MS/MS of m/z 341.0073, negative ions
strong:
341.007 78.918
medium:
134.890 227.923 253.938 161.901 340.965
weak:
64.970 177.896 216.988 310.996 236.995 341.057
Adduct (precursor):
[M-H]-
Neutral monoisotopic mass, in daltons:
342.0150
So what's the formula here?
C12H15BrN4OS
Interpreted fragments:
253.938 C8H5BrN3S-; 227.923 C6H3BrN3S-; 78.918 Br-
Candidate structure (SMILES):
Brc1cc2ncnc(NCCN3CCOCC3)c2s1
MS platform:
Orbitrap ID-X
Energy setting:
merged NCE 20/45/60
